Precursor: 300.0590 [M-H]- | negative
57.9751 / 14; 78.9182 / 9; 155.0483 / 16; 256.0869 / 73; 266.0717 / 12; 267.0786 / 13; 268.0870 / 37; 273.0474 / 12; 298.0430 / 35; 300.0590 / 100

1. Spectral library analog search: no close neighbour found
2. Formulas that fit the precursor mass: C8H17FN3O4PS (+0.4 ppm), C8H9F2N9S (-2.3 ppm), C18H11N3S (-3.6 ppm), C10H9F6N3O (+4.3 ppm); 27 CHNOPSFCl formulas within 5 ppm
3. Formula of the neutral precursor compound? C18H11N3S
4. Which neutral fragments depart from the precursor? CHN (hydrogen cyanide) to 273.0474
5. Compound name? 3-phenyl-1-thioxo-1,5-dihydropyrido[1,2-a]benzimidazole-4-carbonitrile
6. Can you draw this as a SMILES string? N#Cc1c(-c2ccccc2)cc(=S)n2c1[nH]c1ccccc12
7. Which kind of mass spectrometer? Orbitrap ID-X
8. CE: NCE 75
